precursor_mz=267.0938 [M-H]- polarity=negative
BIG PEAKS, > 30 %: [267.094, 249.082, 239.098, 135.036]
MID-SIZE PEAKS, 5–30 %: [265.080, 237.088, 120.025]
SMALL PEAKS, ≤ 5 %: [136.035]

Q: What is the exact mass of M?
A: 268.1012
Q: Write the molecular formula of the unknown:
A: C16H13FN2O
Q: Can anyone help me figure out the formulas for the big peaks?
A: 249.082 C16H10FN2-; 239.098 C15H12FN2-; 135.036 C7H4FN2-
Q: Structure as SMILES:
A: N#Cc1cc(F)ccc1NC1c2ccccc2CC1O
Q: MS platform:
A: Bruker timsTOF Pro 2
Q: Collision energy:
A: 20 eV
Q: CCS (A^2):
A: 160.6
